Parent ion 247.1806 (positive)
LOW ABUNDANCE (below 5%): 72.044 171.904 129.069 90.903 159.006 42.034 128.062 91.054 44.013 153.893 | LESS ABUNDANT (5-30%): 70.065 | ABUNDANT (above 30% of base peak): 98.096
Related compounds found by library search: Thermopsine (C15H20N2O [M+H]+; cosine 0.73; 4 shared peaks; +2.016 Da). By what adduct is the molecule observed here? [M+H]+. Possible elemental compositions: C15H22N2O (+0.4 ppm), C12H23FN2O2 (-4.2 ppm). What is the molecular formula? C15H22N2O. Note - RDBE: 6. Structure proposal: Cc1cccc(C)c1NC(=O)C1CCCCN1C. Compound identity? mepivacaine. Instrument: Orbitrap ID-X. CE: 60% (normalized).
